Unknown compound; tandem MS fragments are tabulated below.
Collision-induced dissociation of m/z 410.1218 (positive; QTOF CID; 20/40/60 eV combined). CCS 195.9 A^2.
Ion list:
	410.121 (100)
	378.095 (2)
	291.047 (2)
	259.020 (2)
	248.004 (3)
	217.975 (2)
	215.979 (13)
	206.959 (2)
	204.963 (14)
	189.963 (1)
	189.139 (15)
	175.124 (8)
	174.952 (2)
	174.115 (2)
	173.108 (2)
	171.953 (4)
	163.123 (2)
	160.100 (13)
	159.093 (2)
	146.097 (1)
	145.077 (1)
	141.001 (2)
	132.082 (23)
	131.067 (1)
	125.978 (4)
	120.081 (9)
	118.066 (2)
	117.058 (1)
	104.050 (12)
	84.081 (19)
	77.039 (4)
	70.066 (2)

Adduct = [M+H]+
Formula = C18H23N3O4S2
Smiles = c1csc(C(=O)OC)c1S(=O)(=O)NCCN1CCN(c2ccccc2)CC1
